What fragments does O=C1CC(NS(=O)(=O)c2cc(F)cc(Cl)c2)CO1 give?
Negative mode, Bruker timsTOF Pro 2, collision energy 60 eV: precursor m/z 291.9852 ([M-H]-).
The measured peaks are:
<mass>63.962 64.969 77.965 78.973 88.018 128.991 143.999 207.964</mass>
<relInt>0.37 0.31 1.00 0.11 0.61 0.52 0.21 0.11</relInt>
